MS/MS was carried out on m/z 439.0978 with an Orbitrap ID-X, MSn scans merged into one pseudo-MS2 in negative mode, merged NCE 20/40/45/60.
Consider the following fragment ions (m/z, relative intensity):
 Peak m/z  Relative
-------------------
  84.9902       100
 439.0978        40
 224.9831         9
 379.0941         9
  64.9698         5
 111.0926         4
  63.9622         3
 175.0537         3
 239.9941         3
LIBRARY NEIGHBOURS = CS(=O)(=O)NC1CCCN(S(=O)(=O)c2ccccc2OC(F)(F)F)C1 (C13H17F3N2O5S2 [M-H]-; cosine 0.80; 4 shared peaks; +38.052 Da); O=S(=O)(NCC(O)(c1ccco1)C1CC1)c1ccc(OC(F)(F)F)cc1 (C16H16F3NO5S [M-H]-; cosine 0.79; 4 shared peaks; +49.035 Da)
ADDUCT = [M-H]-
FORMULA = C17H23F3N2O4S2
SMILES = O=S(=O)(NCC1(N2CCSCC2)CCOCC1)c1ccccc1OC(F)(F)F
